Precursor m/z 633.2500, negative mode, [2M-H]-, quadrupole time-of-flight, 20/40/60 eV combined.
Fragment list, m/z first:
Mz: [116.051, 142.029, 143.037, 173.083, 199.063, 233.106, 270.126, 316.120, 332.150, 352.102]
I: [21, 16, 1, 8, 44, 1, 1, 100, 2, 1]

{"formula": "C18H15N5O", "groups": "amide, nitrile, benzene ring", "smiles": "Cc1nc(-c2cccc(NC(=O)Cc3ccc(C#N)cc3)c2)n[nH]1"}
